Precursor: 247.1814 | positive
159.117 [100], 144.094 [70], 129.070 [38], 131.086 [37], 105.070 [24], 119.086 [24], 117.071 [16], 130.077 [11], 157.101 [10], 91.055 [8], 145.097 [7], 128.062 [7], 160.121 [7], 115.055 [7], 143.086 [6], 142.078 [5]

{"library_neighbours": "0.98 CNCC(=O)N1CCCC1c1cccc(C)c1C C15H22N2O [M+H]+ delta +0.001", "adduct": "[M+H]+", "candidate_formulas": "C12H23FN2O2 (-0.9 ppm), C15H22N2O (+3.7 ppm), C14H27ClO (-3.7 ppm), C8H19FN8 (+10.0 ppm), C12H26N2OS (-10.0 ppm); 6 CHNOPSFCl formulas within 10 ppm", "formula": "C15H22N2O", "precursor_ion": "C15H23N2O+", "smiles": "Cc1cccc(C2CCCN2C(=O)CCN)c1C", "instrument": "Bruker timsTOF Pro 2", "collision_energy": "40 eV"}
